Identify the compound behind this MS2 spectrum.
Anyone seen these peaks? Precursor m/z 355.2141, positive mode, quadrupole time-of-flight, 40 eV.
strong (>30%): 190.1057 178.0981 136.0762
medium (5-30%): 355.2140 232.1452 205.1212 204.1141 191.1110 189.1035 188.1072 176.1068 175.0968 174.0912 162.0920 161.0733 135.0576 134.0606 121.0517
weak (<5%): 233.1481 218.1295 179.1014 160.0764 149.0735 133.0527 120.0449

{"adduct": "[M+H]+", "formula": "C20H26N4O2", "smiles": "COc1ccccc1N1CCC(CNc2ccc(C(=O)N(C)C)cn2)C1"}
